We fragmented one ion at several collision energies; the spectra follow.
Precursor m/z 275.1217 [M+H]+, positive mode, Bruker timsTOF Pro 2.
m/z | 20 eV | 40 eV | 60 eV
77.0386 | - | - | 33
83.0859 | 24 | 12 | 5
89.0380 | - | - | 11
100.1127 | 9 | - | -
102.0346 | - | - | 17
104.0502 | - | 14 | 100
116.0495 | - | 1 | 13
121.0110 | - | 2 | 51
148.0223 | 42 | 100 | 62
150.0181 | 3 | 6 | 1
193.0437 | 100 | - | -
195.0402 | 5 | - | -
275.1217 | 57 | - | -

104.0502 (C7H6N+) becomes the base peak at high energy, while 193.0437 (C9H9N2OS+) holds that role at low energy.
Assigned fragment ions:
193.0437 C9H9N2OS+, 148.0223 C8H6NS+, 121.0110 C7H5S+, 104.0502 C7H6N+, 102.0346 C7H4N+, 83.0859 C6H11+, 77.0386 C6H5+
Determine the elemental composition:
C15H18N2OS
In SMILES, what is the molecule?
N#Cc1cccc(SCC(=O)NC2CCCCC2)c1
